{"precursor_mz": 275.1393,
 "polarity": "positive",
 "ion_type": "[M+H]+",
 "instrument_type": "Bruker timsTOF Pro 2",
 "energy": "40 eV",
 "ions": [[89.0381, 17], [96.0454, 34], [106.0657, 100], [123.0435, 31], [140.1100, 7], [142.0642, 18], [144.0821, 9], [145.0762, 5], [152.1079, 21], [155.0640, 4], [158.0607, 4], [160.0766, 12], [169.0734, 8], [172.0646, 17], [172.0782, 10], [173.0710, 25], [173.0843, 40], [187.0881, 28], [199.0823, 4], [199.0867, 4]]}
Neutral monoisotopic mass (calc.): 274.1317
Which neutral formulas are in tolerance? C15H18N2O3 (+1.0 ppm), C8H18N8OS (-1.5 ppm), C8H15FN8O2 (+6.7 ppm), C9H20F2N2O5 (-7.3 ppm); 19 CHNOPSFCl formulas within 10 ppm
Proposed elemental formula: C15H18N2O3
Looking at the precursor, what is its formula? C15H19N2O3+
Product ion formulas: 173.0843 C11H11NO+; 106.0657 C7H8N+; 96.0454 C5H6NO+
functional_groups: amide; benzene ring
Structure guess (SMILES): CCOCc1ccc(NC(=O)Cc2cc(C)on2)cc1
